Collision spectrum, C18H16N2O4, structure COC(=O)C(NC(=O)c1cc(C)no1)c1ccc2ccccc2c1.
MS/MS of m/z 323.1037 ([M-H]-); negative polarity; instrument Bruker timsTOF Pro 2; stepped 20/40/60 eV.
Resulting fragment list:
119.0229/7, 120.0315/18, 120.0353/10, 152.0617/10 C12H8-, 169.0717/4, 222.0556/11 C14H8NO2-, 247.0895/43 C16H11N2O-, 264.0664/14 C16H10NO3-, 291.0771/100 C17H11N2O3-
Collision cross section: 184.4
